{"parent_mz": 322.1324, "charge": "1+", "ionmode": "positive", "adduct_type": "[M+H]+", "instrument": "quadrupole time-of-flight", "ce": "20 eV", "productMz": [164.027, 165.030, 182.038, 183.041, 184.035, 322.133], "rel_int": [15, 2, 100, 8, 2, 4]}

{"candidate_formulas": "C13H21ClFN3O3 (-1.3 ppm), C9H19F4N5OS (+1.5 ppm), C16H20ClN3O2 (+2.2 ppm), C9H22F2N3O5P (-4.3 ppm), C11H20FN5O3S (-6.1 ppm); 46 CHNOPSFCl formulas within 10 ppm", "formula": "C16H20ClN3O2", "fragments": "182.038 C9H9ClNO+, 164.027 C9H7ClN+", "smiles": "CCNc1ccc(Cl)cc1C(=O)N1CCN(C2CC2)C(=O)C1"}
